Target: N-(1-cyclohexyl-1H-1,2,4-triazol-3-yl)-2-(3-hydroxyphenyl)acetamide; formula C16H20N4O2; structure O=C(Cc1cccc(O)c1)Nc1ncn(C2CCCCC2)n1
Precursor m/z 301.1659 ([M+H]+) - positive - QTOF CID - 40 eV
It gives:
77.039 3 C6H5+
83.086 3 C6H11+
85.051 100 C2H5N4+
107.049 85 C7H7O+
201.077 25 C10H9N4O+
219.088 8 C10H11N4O2+
